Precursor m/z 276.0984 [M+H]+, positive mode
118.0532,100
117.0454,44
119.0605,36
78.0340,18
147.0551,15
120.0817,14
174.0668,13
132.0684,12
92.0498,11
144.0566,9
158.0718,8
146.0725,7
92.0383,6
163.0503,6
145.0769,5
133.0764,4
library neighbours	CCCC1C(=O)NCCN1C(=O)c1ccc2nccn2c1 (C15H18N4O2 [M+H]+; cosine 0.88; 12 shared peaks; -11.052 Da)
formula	C13H13N3O4
fragments	174.0668 C9H8N3O+, 158.0718 C9H8N3+, 147.0551 C8H7N2O+, 146.0725 C8H8N3+, 144.0566 C8H6N3+, 119.0605 C7H7N2+, 118.0532 C7H6N2+, 117.0454 C7H5N2+
smiles	O=C(O)C1CN(C(=O)c2ccc3nccn3c2)CCO1
name	4-{imidazo[1,2-a]pyridine-6-carbonyl}morpholine-2-carboxylic acid
instrument	Bruker timsTOF Pro 2
collision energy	60 eV
ccs	160.9
